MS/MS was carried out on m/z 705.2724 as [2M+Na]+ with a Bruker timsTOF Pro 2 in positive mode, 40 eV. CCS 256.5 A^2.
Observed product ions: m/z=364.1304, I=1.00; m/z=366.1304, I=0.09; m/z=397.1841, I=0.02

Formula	C15H23N3O4S
Fragments	364.1304 C15H23N3NaO4S+
Rdbe	6
